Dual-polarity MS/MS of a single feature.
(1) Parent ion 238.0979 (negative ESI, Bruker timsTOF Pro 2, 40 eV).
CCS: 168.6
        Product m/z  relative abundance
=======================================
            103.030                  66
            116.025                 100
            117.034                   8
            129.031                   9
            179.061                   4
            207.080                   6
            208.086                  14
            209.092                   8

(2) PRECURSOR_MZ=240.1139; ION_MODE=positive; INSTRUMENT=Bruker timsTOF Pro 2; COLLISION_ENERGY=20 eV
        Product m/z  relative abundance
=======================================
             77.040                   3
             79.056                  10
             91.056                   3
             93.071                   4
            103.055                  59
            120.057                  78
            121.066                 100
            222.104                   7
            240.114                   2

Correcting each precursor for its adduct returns 239.1052 from 238.0979 as [M-H]-; 239.1066 from 240.1139 as [M+H]+.
Assigned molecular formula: C14H13N3O. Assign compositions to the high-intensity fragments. from the [M-H]- precursor, 208.086 C13H10N3-; 129.031 C7H3N3-; 117.034 C8H5O-; 116.025 C6H2N3-; 103.030 C6H3N2-. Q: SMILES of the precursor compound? N#Cc1ccc(NC(CO)c2ccccc2)nc1. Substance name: 6-[(2-hydroxy-1-phenylethyl)amino]pyridine-3-carbonitrile.
